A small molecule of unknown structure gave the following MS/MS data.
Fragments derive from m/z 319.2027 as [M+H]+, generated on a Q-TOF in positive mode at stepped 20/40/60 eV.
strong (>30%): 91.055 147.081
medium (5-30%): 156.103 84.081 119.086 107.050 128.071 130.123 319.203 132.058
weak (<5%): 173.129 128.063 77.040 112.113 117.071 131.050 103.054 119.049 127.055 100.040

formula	C18H26N2O3
smiles	C=CCOc1ccccc1CNC(=O)N1CCC(OCC)CC1
name	4-ethoxy-N-{[2-(prop-2-en-1-yloxy)phenyl]methyl}piperidine-1-carboxamide
